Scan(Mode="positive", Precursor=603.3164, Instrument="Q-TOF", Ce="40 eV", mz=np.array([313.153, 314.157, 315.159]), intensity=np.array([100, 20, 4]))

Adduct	[2M+Na]+
Neutral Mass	290.1630
Formula	C16H22N2O3
Fragments	313.153 C16H22N2NaO3+
